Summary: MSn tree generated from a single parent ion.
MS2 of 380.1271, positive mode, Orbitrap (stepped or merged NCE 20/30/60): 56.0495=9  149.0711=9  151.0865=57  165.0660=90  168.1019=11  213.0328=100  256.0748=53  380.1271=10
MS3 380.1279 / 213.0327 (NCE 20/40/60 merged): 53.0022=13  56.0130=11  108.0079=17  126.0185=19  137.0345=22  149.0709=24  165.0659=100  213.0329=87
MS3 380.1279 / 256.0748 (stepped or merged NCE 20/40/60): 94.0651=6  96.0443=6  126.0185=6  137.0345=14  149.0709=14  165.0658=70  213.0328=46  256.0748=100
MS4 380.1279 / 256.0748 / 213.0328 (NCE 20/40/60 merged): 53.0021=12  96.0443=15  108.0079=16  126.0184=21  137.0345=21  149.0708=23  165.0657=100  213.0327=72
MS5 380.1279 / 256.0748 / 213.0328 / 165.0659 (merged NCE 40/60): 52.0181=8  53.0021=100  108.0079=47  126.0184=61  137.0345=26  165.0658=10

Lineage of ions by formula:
C17H22N3O5S+, minus C9H13NO2 gives C8H9N2O3S+
C17H22N3O5S+, minus C7H8O2 gives C10H14N3O3S+, minus C2H5N gives C8H9N2O3S+, minus OS gives C8H9N2O2+
{"adduct": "[M+H]+", "formula": "C17H21N3O5S", "smiles": "COc1ccccc1OCCNS(=O)(=O)c1cc2n(c1)CCCNC2=O"}
